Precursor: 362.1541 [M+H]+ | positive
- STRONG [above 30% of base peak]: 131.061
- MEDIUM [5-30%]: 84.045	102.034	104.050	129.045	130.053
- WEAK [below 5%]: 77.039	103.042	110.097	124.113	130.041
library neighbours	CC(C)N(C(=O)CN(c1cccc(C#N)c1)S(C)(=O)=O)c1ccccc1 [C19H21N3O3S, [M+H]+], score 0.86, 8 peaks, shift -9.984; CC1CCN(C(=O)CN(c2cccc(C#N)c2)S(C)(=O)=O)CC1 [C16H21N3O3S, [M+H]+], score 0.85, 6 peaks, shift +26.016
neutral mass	361.1460
candidate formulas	C18H23N3O3S (+2.2 ppm), C11H26ClFN5O3P (+6.2 ppm), C12H28ClN3O5S (+8.3 ppm); 77 CHNOPSFCl formulas within 10 ppm
formula	C18H23N3O3S
fragments	131.061 C8H7N2+, 129.045 C8H5N2+, 104.050 C7H6N+, 102.034 C7H4N+, 84.045 C4H6NO+
smiles	CS(=O)(=O)N(CC(=O)N(C1CCCC1)C1CC1)c1ccc(C#N)cc1
instrument	Bruker timsTOF Pro 2
collision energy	60 eV
ccs	186.7
